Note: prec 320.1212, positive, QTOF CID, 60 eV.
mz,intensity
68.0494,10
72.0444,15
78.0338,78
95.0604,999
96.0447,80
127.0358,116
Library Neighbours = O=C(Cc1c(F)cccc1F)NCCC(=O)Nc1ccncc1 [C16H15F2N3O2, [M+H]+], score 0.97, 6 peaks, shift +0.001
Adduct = [M+H]+
Neutral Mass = 319.1132
Candidate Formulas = C18H19ClFNO (0.0 ppm), C16H15F2N3O2 (+2.2 ppm), C11H24ClFNO4P (+7.4 ppm); 49 CHNOPSFCl formulas within 10 ppm
Formula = C16H15F2N3O2
Smiles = O=C(Cc1cccc(F)c1F)NCCC(=O)Nc1ccncc1
